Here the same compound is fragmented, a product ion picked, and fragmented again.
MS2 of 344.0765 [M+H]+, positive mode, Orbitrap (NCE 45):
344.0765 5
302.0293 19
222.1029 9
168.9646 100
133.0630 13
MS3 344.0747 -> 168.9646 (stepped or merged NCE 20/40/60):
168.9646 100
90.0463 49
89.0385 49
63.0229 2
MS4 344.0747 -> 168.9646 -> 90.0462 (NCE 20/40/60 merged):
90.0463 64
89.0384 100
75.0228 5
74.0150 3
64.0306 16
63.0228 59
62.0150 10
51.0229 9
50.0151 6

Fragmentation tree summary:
C17H19BrN3+ -(C10H13N3)-> C7H6Br+ -(Br)-> C7H6+
Formula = C17H18BrN3
Name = N-[(4-BROMOPHENYL)METHYL]-1-(PROPAN-2-YL)-1H-1,3-BENZODIAZOL-2-AMINE
Smiles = CC(C)n1c(NCc2ccc(Br)cc2)nc2ccccc21
